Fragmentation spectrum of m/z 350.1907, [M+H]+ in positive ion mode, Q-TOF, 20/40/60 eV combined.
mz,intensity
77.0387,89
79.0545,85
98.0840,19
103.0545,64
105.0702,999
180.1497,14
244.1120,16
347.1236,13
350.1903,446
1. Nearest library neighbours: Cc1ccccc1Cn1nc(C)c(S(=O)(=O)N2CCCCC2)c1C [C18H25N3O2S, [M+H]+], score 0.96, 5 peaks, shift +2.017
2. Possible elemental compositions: C18H24F5N (+1.5 ppm), C18H27N3O2S (+2.9 ppm), C16H29FNO4P (+4.6 ppm); 38 CHNOPSFCl formulas within 10 ppm
3. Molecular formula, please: C18H27N3O2S
4. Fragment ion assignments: 105.0702 C8H9+, 79.0545 C6H7+, 77.0387 C6H5+
5. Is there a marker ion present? 77.0387 = phenyl
6. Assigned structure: Cc1ccccc1CN1CCCN(S(=O)(=O)CCCCC#N)CC1
